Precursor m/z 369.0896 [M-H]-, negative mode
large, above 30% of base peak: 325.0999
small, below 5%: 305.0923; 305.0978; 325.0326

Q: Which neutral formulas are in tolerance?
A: C17H17F3N2O2S (+1.6 ppm), C15H24Cl2O6 (+5.1 ppm), C10H19ClN6O7 (-9.5 ppm); 147 CHNOPSFCl formulas within 10 ppm
Q: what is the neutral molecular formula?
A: C17H17F3N2O2S
Q: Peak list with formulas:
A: 325.0999 C16H16F3N2S-
Q: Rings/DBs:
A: 9
Q: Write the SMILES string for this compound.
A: O=C(O)c1ccc(-c2nc(CN3CCC(C(F)(F)F)CC3)cs2)cc1
Q: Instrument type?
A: Bruker timsTOF Pro 2
Q: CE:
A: 40 eV
Q: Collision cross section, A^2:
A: 208.8
